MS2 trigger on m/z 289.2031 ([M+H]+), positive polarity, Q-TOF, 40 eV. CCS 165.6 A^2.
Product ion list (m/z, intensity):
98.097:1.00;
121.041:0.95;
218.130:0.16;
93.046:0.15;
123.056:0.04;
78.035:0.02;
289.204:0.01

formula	C16H24N4O
smiles	Nc1ccncc1C(=O)N1CCCC(N2CCCC2)CC1
